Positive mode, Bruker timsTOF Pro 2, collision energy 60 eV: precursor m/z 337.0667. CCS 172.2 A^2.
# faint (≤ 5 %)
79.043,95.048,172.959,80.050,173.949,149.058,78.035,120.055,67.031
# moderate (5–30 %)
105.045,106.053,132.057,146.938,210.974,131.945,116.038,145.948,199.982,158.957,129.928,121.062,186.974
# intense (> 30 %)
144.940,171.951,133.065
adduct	[M+H]+
neutral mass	336.0586
formula	C14H17BrN4O
groups	amide; pyrimidine; aryl bromide; alkyne
smiles	C(C)(C)Nc1ncc(Br)c(C(=O)N(CC#C)C2CC2)n1
name	5-bromo-N-cyclopropyl-N-(prop-2-yn-1-yl)-2-[(propan-2-yl)amino]pyrimidine-4-carboxamide
